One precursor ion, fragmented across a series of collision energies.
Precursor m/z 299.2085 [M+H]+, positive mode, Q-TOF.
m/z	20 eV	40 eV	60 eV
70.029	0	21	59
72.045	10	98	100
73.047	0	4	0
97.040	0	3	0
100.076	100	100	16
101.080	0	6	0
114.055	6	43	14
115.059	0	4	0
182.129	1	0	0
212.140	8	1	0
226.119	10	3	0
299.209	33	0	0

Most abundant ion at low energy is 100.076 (C5H10NO+); at high energy it is 72.045 (C3H6NO+).
1. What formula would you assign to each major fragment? 226.119 C10H16N3O3+; 114.055 C5H8NO2+; 100.076 C5H10NO+; 72.045 C3H6NO+; 70.029 C3H4NO+
2. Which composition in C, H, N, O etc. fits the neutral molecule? C14H26N4O3
3. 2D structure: CCN(CC)C(=O)N1CCN(C(=O)N2CCOCC2)CC1
4. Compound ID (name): N,N-diethyl-4-(morpholine-4-carbonyl)piperazine-1-carboxamide
